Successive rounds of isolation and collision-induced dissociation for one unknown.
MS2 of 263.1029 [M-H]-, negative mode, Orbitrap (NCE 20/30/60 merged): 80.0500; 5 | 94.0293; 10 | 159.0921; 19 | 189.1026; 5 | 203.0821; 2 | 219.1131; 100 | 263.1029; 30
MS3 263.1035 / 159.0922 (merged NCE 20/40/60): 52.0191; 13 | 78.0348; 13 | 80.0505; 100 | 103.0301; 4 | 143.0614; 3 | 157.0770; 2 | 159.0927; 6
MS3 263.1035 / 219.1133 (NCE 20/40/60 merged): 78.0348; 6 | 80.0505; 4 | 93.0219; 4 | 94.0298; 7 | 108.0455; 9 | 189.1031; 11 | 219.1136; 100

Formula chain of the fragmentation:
C13H15N2O4-, minus C3H4O4 gives C10H11N2-
C13H15N2O4-, minus CO2 gives C12H15N2O2-
- Deduce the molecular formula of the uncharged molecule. C13H16N2O4
- Inferred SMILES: COc1ccnc(C(=O)NC(CC2CC2)C(=O)O)c1
